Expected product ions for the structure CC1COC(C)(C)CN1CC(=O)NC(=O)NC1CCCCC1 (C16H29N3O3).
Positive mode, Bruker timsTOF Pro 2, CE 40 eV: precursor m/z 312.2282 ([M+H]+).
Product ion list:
large (30-100%): 84.0811 [C5H10N+], 142.1232 [C8H16NO+], 213.1241 [C10H17N2O3+] | medium (5-30%): 70.0654 [C4H8N+], 88.0759 [C4H10NO+], 98.0604 [C5H8NO+], 101.0348 [C3H5N2O2+], 115.0870 [C5H11N2O+], 127.0873 [C6H11N2O+], 129.1027 [C6H13N2O+], 155.0820 [C7H11N2O2+], 187.1446 [C9H19N2O2+] | small (0-5%): 72.0810 [C4H10N+], 83.0857 [C6H11+], 86.0603 [C4H8NO+], 98.0968 [C6H12N+], 114.0554 [C5H8NO2+], 170.1178 [C9H16NO2+], 183.1137 [C9H15N2O2+], 185.1289 [C9H17N2O2+]
